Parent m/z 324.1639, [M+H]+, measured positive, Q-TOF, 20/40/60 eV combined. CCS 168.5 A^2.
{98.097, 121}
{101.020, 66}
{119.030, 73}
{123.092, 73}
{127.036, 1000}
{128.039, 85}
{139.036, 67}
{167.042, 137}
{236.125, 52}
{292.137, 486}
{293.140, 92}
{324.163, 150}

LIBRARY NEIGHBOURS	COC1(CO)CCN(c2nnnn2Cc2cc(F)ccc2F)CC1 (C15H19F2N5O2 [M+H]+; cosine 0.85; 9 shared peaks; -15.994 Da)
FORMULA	C15H19F2N5O
NEUTRAL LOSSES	CH4O (methanol) to 292.137
GROUPS	methoxy; benzene ring; piperidine; aryl fluoride
SMILES	COC1CCN(c2nnnn2Cc2cc(F)ccc2F)CC1C
